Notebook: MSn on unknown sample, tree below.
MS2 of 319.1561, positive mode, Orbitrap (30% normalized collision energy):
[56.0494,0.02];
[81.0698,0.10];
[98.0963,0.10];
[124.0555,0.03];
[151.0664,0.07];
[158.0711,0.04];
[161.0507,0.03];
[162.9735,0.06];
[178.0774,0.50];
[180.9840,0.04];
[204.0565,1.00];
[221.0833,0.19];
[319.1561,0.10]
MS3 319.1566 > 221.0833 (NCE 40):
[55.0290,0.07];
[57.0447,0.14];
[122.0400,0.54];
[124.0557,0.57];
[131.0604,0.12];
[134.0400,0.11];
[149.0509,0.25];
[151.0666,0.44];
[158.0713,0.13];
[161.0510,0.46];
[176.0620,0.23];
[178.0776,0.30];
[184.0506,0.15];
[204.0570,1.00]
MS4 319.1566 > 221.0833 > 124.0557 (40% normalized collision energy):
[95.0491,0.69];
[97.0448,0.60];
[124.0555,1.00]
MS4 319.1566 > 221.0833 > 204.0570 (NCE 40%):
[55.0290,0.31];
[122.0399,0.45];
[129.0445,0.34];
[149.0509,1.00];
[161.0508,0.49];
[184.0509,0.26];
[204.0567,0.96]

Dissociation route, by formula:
C16H20FN4O2+ -(C6H10O)-> C10H10FN4O+ -(H3N)-> C10H7FN3O+
1. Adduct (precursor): [M+H]+
2. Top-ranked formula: C16H19FN4O2
3. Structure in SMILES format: O=C(Nc1cnn(-c2ccccc2F)c1)NC1CCC(O)CC1
